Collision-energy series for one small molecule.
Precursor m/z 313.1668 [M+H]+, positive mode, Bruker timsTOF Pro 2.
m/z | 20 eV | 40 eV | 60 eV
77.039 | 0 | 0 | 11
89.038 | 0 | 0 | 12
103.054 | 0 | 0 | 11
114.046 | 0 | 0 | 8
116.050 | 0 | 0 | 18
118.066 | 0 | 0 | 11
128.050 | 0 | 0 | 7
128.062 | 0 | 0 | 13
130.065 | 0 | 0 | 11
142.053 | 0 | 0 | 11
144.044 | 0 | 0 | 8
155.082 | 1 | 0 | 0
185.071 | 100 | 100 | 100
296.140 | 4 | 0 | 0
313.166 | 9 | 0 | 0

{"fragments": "185.071 C11H9N2O+; 142.053 C9H6N2+; 77.039 C6H5+", "formula": "C17H20N4O2", "name": "1-(1-methyl-5-phenyl-1H-pyrazole-4-carbonyl)piperidine-3-carboxamide", "smiles": "NC(=O)C1CCCN(C(=O)c2cnn(C)c2-c2ccccc2)C1"}
